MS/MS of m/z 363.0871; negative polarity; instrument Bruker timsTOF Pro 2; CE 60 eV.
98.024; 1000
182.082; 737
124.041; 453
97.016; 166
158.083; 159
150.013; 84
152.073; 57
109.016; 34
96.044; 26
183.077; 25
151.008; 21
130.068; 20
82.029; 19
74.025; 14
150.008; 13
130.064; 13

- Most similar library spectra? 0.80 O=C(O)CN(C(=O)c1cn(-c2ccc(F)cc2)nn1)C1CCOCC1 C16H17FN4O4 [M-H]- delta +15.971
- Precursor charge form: [M-H]-
- Formulas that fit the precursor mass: C16H17ClN4O4 (+1.5 ppm), C9H14ClF5N8 (-1.7 ppm), C18H8N10 (+2.8 ppm), C13H16F3N4O3P (+8.7 ppm); 134 CHNOPSFCl formulas within 10 ppm
- Formula: C16H17ClN4O4
- Can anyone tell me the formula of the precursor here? C16H16ClN4O4-
- Assign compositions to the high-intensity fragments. 158.083 C7H12NO3-; 152.073 C8H10NO2-; 124.041 C6H6NO2-; 98.024 C4H4NO2-
- Report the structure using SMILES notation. O=C(O)CN(C(=O)c1cn(-c2ccccc2Cl)nn1)C1CCOCC1
